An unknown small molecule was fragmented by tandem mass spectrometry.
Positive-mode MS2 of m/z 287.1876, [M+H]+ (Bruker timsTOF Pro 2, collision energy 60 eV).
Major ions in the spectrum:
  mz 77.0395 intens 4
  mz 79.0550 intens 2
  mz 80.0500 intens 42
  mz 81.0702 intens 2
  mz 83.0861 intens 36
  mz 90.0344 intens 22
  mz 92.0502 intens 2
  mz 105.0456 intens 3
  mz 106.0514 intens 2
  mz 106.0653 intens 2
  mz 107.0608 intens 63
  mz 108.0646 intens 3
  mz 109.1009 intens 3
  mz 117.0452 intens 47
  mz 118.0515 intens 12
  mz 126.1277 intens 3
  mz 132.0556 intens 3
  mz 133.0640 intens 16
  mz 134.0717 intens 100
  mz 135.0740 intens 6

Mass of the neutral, [M+H]+ basis: 287.1876 - 1.0073 = 286.1803 Da
Searched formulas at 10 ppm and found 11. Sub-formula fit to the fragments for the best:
C13H23FN4O2 -0.6 ppm, 43%
C14H27N2O2P -2.4 ppm, 69%
C16H22N4O +3.4 ppm, 94%
C13H26N4OS -8.4 ppm, 43%
C9H19FN10 +8.8 ppm, 84%
Most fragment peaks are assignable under C16H22N4O, so it is kept (+3.4 ppm, RDBE 8).
Interpretation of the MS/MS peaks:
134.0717 C7H8N3+, loss of C9H15NO
117.0452 C7H5N2+, loss of C9H18N2O
107.0608 C6H7N2+, loss of C10H16N2O
83.0861 C6H11+, loss of C10H12N4O
80.0500 C5H6N+, loss of C11H17N3O
These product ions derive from NC(CC1CCCCC1)C(=O)Nc1ccc2c[nH]nc2c1, molecular formula C16H22N4O.
